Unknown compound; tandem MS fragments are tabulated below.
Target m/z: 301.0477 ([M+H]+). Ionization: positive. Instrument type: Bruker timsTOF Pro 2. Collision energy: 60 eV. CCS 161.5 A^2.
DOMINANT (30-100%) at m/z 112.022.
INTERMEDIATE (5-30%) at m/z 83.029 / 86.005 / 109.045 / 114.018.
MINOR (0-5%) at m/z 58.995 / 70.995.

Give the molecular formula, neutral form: C12H13FN2O2S2. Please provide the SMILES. Cc1ccc(F)cc1S(=O)(=O)NC(C)c1nccs1.
